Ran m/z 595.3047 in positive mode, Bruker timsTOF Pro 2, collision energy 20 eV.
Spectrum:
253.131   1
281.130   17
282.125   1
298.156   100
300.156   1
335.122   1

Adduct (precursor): [2M+H]+. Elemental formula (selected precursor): C34H39N6O4+. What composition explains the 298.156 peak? C17H20N3O2+. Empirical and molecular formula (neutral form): C17H19N3O2. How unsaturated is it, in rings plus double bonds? 10. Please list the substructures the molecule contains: amide, methoxy, primary amine, benzene ring, pyridine. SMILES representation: COc1cccc2c1CCC2(N)C(=O)NCc1cccnc1.
